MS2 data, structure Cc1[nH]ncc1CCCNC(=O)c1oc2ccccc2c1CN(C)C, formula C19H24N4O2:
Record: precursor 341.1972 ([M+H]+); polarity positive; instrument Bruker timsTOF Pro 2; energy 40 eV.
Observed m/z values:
(159.0449 100) C10H7O2+
(251.0826 98) C15H11N2O2+
(95.0609 59) C5H7N2+
(121.0765 50) C7H9N2+
(131.0497 47) C9H7O+
(279.1139 34) C17H15N2O2+
(109.0765 32) C6H9N2+
(186.0557 31) C11H8NO2+
Collision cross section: 176.1
